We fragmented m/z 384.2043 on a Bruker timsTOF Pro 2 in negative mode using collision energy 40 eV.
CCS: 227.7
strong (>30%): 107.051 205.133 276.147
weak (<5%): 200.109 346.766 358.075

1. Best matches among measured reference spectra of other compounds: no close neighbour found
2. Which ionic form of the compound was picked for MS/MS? [M-H]-
3. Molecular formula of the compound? C20H27N5O3
4. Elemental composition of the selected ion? C20H26N5O3-
5. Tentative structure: C(OC(=O)NCc1nc(C2CCN(C(=O)CCC)CC2)n[nH]1)c1ccccc1
